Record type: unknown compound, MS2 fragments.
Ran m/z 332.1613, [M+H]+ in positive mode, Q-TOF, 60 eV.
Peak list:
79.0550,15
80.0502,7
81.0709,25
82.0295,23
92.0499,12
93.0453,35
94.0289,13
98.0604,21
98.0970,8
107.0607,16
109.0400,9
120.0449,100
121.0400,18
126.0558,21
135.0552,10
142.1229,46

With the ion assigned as [M+H]+, the free molecule has mass 332.1613 - 1.0073 = 331.1540.
The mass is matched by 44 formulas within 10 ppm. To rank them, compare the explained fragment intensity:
C10H21N9O2S +0.4 ppm, 93%
C14H22FN3O5 -1.0 ppm, 93%
C17H21N3O4 +2.5 ppm, 93%
Equal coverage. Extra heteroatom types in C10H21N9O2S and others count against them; C17H21N3O4 stands (+2.5 ppm, RDBE 9).
Proposed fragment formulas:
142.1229 C8H16NO+, loss of C9H6N2O3
126.0558 C6H8NO2+, loss of C11H14N2O2
120.0449 C7H6NO+, loss of C10H16N2O3
98.0604 C5H8NO+, loss of C12H14N2O3
93.0453 C5H5N2+, loss of C12H17NO4
82.0295 C4H4NO+, loss of C13H18N2O3
81.0709 C6H9+, loss of C11H13N3O4
Taken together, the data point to C12CCCCC1N(C(=O)CCc1nc(-c3ccco3)no1)CCO2 (C17H21N3O4).
